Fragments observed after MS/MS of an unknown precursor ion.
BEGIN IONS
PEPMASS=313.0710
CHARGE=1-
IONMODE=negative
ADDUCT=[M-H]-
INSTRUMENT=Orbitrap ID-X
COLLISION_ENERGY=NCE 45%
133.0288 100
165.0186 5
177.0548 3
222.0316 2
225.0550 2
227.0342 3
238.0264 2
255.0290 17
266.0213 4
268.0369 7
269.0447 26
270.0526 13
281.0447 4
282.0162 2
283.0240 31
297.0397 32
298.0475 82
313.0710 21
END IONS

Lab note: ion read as [M-H]-, so M = 313.0710 + 1.0073 = 314.0783 Da.
Candidates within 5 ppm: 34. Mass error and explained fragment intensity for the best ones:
C15H16F2O3S -1.7 ppm, 99%
C17H14O6 -2.4 ppm, 100%
C8H16FN4O6P -2.8 ppm, 69%
C10H14N6O4S -4.6 ppm, 82%
Fragment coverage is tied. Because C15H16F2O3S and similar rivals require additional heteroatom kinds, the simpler C17H14O6 is chosen (-2.4 ppm; RDBE 11).
Candidate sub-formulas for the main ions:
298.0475 C16H10O6-, loss of a methyl radical (CH3)
297.0397 C16H9O6-, loss of CH4
283.0240 C15H7O6-, loss of C2H6
269.0447 C15H9O5-, loss of C2H4O
255.0290 C14H7O5-, loss of C3H6O
Each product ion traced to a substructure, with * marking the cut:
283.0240 *Oc1cc(O*)c2c(=O)cc(-c3ccc(O)c(O)c3)oc2c1
The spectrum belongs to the C17H14O6 compound COc1cc(OC)c2c(=O)cc(-c3ccc(O)c(O)c3)oc2c1.
Which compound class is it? Flavonoids
